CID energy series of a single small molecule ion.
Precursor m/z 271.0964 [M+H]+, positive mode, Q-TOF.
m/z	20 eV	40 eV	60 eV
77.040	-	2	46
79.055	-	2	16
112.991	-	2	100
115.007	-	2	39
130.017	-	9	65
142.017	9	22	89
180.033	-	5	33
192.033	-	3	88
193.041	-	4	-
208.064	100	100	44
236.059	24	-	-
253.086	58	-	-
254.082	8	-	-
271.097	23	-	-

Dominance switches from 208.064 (C10H11ClN3+) to 112.991 (C4H2ClN2+) across the collision energy range.
Q: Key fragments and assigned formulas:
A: 253.086 C11H14ClN4O+, 236.059 C11H11ClN3O+, 208.064 C10H11ClN3+, 192.033 C9H7ClN3+, 180.033 C8H7ClN3+, 142.017 C5H5ClN3+, 130.017 C4H5ClN3+, 115.007 C4H4ClN2+
Q: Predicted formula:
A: C11H15ClN4O2
Q: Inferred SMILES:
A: NC(=O)CC1(O)CCCN(c2ncc(Cl)cn2)C1
